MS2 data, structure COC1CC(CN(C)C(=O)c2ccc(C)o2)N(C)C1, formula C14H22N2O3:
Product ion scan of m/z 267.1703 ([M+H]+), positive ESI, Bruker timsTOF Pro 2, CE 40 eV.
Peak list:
+++ (30-100%): 94.0659 [C6H8N+] / 96.0814 [C6H10N+] / 109.0292 [C6H5O2+] / 128.1076 [C7H14NO+]
++ (5-30%): 79.0551 [C6H7+] / 80.0507 [C5H6N+] / 81.0582 [C5H7N+] / 82.0659 [C5H8N+] / 84.0818 [C5H10N+] / 85.0653 [C5H9O+] / 114.0921 [C6H12NO+]
+ (0-5%): 68.0504 [C4H6N+] / 77.0392 [C6H5+] / 86.0608 [C4H8NO+] / 100.0766 [C5H10NO+] / 113.0842 [C6H11NO+] / 140.0714 [C7H10NO2+]
